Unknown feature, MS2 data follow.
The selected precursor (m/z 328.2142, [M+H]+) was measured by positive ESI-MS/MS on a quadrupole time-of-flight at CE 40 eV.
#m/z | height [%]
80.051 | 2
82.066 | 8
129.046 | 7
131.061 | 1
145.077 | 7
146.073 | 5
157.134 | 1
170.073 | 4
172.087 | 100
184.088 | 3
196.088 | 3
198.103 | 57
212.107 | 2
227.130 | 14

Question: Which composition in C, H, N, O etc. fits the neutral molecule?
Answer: C18H25N5O
Question: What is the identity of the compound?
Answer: N-(butan-2-yl)-2-[4-(quinoxalin-2-yl)piperazin-1-yl]acetamide
Question: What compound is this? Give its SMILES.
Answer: CCC(C)NC(=O)CN1CCN(c2cnc3ccccc3n2)CC1
